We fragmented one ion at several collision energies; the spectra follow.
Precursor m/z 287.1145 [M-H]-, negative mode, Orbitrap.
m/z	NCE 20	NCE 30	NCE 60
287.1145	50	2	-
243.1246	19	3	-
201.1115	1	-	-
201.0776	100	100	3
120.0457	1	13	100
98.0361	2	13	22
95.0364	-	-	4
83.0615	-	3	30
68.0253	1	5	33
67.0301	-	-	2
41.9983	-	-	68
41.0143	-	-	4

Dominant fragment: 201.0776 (C10H9N4O-) at low energy, 120.0457 (C7H6NO-) at high energy.
- Which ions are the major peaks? 243.1246 C13H15N4O-, 201.0776 C10H9N4O-, 120.0457 C7H6NO-, 68.0253 C2H2N3-, 41.9983 CNO-
- Give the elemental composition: C14H16N4O3
- Predicted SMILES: CC(C)n1ncnc1CNC(=O)c1cccc(C(=O)O)c1
